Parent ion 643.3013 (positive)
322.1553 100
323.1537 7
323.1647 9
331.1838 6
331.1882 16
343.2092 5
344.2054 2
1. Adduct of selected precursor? [2M+H]+
2. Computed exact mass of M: 321.1477
3. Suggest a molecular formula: C19H19N3O2
4. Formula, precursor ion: C38H39N6O4+
5. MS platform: Bruker timsTOF Pro 2
6. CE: 20 eV
7. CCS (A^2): 247.4
